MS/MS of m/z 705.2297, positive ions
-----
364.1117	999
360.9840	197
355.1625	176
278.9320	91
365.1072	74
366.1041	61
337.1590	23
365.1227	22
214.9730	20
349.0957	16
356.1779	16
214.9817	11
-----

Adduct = [2M+Na]+
Neutral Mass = 341.1198
Formula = C18H19N3O2S
Instrument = Bruker timsTOF Pro 2
Collision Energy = 40 eV
Ccs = 253.1
